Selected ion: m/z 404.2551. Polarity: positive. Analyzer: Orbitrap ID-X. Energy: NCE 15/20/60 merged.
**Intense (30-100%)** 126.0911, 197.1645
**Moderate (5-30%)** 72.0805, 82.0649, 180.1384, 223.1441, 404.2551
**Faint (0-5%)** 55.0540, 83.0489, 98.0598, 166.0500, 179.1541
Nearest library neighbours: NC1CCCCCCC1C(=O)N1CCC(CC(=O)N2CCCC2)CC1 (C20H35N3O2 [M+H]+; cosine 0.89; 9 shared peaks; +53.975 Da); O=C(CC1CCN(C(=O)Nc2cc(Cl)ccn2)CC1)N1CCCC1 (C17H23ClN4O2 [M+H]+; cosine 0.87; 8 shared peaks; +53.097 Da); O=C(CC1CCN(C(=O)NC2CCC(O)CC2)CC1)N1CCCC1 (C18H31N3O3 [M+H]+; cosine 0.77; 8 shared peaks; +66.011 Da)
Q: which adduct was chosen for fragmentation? [M+H]+
Neutral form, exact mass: 403.2471
Chemical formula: C22H33N3O4
Calculate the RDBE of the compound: 8
Canonical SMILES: Cc1[nH]c(C(=O)N2CCC(CC(=O)N3CCCC3)CC2)c(C)c1C(=O)OC(C)C
Name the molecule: PROPAN-2-YL 2,4-DIMETHYL-5-{4-[2-OXO-2-(PYRROLIDIN-1-YL)ETHYL]PIPERIDINE-1-CARBONYL}-1H-PYRROLE-3-CARBOXYLATE
